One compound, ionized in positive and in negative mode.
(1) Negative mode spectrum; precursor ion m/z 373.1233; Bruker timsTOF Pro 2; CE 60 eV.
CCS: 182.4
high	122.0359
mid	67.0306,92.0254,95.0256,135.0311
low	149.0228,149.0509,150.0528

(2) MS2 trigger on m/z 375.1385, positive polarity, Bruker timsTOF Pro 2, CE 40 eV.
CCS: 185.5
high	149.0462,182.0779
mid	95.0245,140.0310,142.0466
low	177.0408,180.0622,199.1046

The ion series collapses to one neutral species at 374.1306 from 373.1233 as [M-H]-, 374.1312 from 375.1385 as [M+H]+.
FORMULA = C17H16F2N6O2
FRAGMENTS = from the [M+H]+ precursor, 182.0779 C10H10F2N+, 149.0462 C6H5N4O+, 142.0466 C7H6F2N+, 140.0310 C7H4F2N+
SMILES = O=C(Cn1ncn2nccc2c1=O)NC1CCN(c2ccc(F)cc2F)C1
